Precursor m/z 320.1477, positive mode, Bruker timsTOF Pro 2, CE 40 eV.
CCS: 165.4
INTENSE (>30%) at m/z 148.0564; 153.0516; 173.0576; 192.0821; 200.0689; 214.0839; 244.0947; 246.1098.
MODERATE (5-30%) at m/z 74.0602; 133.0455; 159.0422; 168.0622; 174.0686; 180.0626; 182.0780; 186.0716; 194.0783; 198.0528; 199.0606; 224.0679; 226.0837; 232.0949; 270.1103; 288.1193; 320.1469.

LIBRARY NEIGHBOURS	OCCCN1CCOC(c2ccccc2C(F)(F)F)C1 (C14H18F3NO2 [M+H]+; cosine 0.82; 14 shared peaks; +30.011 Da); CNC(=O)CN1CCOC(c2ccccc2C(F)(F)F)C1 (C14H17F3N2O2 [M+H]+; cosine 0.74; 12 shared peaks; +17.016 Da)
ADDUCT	[M+H]+
FORMULA	C15H20F3NO3
FRAGMENTS	246.1098 C12H15F3NO+, 244.0947 C12H13F3NO+, 214.0839 C11H11F3N+, 200.0689 C10H9F3N+, 192.0821 C11H11FNO+, 173.0576 C9H8F3+, 159.0422 C8H6F3+, 153.0516 C9H7F2+
SMILES	COCC(O)CN1CCOC(c2ccccc2C(F)(F)F)C1
